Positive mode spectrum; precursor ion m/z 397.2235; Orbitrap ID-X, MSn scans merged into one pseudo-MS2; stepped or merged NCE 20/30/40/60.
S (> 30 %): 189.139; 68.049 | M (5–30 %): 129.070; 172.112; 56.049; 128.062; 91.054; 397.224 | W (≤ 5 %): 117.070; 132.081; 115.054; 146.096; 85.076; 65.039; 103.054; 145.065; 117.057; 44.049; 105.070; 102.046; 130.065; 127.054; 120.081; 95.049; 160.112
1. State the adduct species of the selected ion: [M+H]+
2. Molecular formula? C22H28N4O3
3. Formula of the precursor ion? C22H29N4O3+
4. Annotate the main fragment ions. 189.139 C12H17N2+, 172.112 C12H14N+, 129.070 C10H9+, 68.049 C4H6N+, 56.049 C3H6N+
5. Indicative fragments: 91.054 = benzyl/tropylium
6. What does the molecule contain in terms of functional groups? amide; primary amine; tertiary amine; benzene ring; piperazine; pyrrolidine; furan
7. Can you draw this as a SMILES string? CC(C(=O)N1CCN(C(=O)c2ccco2)CC1)N1CC(N)C(c2ccccc2)C1
